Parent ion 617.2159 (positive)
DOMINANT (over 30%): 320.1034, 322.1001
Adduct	[2M+Na]+
Formula	C15H20ClNO3
Instrument	Bruker timsTOF Pro 2
Collision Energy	20 eV
Ccs	256.8
